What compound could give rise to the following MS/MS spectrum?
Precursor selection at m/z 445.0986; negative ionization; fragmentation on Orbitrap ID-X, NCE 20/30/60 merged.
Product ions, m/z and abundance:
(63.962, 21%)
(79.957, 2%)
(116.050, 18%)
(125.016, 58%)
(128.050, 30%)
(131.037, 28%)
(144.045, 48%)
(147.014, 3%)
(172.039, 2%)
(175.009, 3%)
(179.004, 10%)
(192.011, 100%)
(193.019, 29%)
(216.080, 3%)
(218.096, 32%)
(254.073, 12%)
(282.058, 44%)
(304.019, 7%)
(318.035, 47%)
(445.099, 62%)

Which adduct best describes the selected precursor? [M-H]-
State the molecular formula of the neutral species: C22H23ClN2O4S
Annotated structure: O=C(Cn1cc(S(=O)(=O)Cc2ccccc2Cl)c2ccccc21)NCC1CCCO1
